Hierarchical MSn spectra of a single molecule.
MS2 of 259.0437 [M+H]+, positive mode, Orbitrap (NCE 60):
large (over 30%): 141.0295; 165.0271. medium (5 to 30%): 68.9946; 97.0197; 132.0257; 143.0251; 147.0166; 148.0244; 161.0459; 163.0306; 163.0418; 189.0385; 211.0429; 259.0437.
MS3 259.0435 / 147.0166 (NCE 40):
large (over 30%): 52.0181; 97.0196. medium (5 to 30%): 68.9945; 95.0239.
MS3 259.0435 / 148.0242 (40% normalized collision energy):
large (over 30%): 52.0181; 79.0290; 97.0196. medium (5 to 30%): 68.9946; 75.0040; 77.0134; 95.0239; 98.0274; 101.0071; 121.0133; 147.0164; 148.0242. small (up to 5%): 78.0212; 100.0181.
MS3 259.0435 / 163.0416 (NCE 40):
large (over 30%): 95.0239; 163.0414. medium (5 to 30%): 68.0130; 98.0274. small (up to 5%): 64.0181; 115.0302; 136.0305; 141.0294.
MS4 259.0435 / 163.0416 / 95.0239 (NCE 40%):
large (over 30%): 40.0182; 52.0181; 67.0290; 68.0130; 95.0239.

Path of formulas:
C9H6F3N4O2+, minus C4H4N2O2 gives C5H2F3N2+
C9H6F3N4O2+, minus C4H3N2O2 gives C5H3F3N2+
formula	C9H5F3N4O2
smiles	O=C(O)c1ccn(-c2nccc(C(F)(F)F)n2)n1
